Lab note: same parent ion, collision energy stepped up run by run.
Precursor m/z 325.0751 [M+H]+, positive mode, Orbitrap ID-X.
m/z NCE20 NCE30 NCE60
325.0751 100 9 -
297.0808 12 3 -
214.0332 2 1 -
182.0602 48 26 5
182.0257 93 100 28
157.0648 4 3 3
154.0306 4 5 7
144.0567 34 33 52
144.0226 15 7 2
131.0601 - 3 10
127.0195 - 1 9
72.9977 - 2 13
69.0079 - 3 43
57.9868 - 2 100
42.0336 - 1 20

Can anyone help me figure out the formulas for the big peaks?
297.0808 C15H13N4OS+; 182.0257 C6H6N4OS+
Deduce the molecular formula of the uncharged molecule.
C16H12N4O2S
Q: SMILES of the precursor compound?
Cc1nnc2sc(COc3ccc4ccccc4c3)nn2c1=O
